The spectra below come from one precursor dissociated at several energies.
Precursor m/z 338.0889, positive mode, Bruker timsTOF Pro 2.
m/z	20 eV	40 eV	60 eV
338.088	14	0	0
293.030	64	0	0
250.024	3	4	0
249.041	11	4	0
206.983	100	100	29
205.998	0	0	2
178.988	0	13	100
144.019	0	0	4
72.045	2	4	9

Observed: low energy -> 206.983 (C8H3ClF3O+) base peak; high energy -> 178.988 (C7H3ClF3+) base peak.
Q: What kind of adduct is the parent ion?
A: [M+H]+
Q: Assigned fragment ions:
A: 293.030 C11H9ClF3N2O2+; 249.041 C10H9ClF3N2+; 206.983 C8H3ClF3O+; 178.988 C7H3ClF3+
Q: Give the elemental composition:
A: C13H15ClF3N3O2
Q: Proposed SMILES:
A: CN(C)C(=O)NCCNC(=O)c1cc(Cl)cc(C(F)(F)F)c1
